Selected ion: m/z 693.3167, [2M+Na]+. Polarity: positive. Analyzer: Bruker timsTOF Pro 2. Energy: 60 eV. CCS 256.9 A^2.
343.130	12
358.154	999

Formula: C20H21N3O2
